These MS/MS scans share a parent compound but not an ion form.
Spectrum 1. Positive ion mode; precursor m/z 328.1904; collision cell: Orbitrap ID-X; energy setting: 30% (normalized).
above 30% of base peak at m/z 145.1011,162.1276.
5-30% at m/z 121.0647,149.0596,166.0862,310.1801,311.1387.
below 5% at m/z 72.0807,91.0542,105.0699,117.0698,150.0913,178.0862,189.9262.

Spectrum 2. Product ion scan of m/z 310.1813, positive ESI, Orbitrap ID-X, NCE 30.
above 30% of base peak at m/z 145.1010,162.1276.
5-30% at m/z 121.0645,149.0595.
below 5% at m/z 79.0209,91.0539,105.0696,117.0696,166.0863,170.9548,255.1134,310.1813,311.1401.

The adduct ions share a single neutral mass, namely 327.1831 from 328.1904 as [M+H]+, 327.1846 from 310.1813 as [M+H-H2O]+.
Formula	C20H25NO3
Fragments	from the [M+H-H2O]+ precursor, 162.1276 C11H16N+, 149.0595 C9H9O2+, 145.1010 C11H13+, 121.0645 C8H9O+, 117.0696 C9H9+
Smiles	COc1cccc(CC(=O)NCC(C)(O)CCc2ccccc2)c1
